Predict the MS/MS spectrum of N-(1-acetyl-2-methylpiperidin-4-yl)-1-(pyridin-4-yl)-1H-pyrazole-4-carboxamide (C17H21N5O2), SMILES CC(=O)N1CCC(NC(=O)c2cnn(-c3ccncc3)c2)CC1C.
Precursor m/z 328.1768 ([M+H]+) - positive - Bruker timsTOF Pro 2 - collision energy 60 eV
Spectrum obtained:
- s (over 30%): 172.0512; 145.0401; 79.0417; 144.0566
- m (5 to 30%): 117.0453; 78.0340; 95.0244; 105.0452
